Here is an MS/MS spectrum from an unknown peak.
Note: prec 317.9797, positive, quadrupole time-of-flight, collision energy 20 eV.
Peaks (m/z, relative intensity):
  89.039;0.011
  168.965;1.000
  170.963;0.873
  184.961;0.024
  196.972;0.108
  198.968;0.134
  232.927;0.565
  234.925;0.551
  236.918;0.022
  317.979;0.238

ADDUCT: [M+H-H2O]+
FORMULA: C11H14BrNO4S
SMILES: Cc1ccc(Br)cc1S(=O)(=O)NCCCC(=O)O
